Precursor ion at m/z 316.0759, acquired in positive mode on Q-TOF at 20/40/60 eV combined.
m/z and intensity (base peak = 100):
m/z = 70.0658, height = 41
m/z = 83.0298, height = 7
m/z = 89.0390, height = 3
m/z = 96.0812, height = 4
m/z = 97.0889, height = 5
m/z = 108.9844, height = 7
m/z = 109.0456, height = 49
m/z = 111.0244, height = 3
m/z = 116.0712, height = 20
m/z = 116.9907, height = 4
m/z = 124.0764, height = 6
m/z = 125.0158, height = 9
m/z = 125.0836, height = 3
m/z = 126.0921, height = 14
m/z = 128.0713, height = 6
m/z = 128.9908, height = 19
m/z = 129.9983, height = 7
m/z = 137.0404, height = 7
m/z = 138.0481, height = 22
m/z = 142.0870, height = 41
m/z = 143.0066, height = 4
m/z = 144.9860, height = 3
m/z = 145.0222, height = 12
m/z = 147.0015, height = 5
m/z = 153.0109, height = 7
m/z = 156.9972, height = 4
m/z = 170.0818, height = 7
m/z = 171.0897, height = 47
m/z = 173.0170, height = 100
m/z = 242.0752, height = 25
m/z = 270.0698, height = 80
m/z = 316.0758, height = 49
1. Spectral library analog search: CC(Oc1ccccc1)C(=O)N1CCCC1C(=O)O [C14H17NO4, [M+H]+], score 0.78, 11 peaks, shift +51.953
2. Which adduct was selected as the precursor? [M+H]+
3. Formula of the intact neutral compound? C14H15ClFNO4
4. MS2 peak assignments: 270.0698 C13H14ClFNO2+; 242.0752 C12H14ClFNO+; 173.0170 C8H7ClFO+; 171.0897 C8H13NO3+; 142.0870 C7H12NO2+; 116.0712 C5H10NO2+; 109.0456 C7H6F+; 70.0658 C4H8N+
5. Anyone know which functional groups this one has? carboxylic acid; amide; benzene ring; pyrrolidine; aryl fluoride; aryl chloride
6. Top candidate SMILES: CC(Oc1ccc(F)cc1Cl)C(=O)N1CCCC1C(=O)O
